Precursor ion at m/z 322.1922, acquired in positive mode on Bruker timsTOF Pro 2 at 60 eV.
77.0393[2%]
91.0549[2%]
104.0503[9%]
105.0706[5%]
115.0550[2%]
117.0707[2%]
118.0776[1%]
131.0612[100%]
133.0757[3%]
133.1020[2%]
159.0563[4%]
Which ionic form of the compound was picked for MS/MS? [M+H]+. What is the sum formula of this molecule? C20H23N3O. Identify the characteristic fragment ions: 91.0549 = benzyl/tropylium, 77.0393 = phenyl. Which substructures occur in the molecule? amide, benzene ring, pyridine. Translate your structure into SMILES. N(C)(C(=O)Cc1c[nH]c2ncccc12)C(C)c1cc(C)ccc1C.
